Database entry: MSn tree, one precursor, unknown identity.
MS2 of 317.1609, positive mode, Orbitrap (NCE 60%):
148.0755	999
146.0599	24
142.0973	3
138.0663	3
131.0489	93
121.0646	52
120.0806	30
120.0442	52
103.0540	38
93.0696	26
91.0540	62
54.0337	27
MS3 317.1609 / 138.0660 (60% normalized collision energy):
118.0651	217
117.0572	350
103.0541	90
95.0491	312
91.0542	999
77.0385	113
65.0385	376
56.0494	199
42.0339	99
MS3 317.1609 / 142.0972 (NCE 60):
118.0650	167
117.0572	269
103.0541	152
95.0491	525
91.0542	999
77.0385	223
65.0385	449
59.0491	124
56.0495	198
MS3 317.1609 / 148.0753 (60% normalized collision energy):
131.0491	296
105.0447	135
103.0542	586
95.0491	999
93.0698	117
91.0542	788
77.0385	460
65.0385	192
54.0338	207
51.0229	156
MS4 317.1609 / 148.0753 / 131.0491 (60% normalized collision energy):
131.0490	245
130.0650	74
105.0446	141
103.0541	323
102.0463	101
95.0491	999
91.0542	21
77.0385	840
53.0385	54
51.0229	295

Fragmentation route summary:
C16H21N4O3+, minus C10H13NO2 gives C6H8N3O+
C16H21N4O3+, minus C10H9NO2 gives C6H12N3O+
C16H21N4O3+, minus C7H11N3O2 gives C9H10NO+, minus H3N gives C9H7O+
adduct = [M+H]+
formula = C16H20N4O3
smiles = COCCn1cc(NC(=O)C2NCCOc3ccccc32)cn1
